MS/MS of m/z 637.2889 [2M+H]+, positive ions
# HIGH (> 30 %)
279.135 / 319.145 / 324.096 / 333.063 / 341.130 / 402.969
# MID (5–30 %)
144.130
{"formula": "C17H22N2O2S", "precursor_ion": "C34H45N4O4S2+", "instrument": "Bruker timsTOF Pro 2", "collision_energy": "stepped 20/40 eV", "ccs": "233.7"}
